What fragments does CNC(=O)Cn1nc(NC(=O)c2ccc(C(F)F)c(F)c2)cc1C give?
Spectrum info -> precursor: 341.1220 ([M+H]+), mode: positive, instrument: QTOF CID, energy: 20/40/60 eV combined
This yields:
[109.0451,4] (C7H6F+)
[111.0556,8]
[136.0511,3]
[145.0263,51] (C7H4F3+)
[155.0310,3]
[159.0419,15]
[173.0218,78] (C8H4F3O+)
[241.0584,3]
[252.0746,18] (C12H9F3N3+)
[264.0933,11] (C13H12F2N3O+)
[270.0856,3] (C12H11F3N3O+)
[273.1151,8] (C14H14FN4O+)
[282.0851,36] (C13H11F3N3O+)
[321.1161,11] (C15H15F2N4O2+)
[323.1117,46] (C15H14F3N4O+)
[341.1227,100] (C15H16F3N4O2+)
Ion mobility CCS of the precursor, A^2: 182.3
